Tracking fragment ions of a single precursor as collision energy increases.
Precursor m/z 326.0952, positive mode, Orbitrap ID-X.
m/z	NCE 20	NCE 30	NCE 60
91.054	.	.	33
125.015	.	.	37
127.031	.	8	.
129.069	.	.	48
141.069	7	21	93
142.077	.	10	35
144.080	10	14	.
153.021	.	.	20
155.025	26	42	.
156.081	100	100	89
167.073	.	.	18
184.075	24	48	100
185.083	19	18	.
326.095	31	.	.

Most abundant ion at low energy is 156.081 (C11H10N+); at high energy it is 184.075 (C12H10NO+).
Question: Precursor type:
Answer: [M+H]+
Question: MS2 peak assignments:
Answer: 185.083 C12H11NO+, 184.075 C12H10NO+, 167.073 C12H9N+, 156.081 C11H10N+, 155.025 C8H8ClO+, 144.080 C10H10N+, 129.069 C10H9+, 125.015 C7H6Cl+
Question: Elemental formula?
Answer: C19H16ClNO2
Question: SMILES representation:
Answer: Cc1cc(OCC(=O)Nc2cccc3ccccc23)ccc1Cl
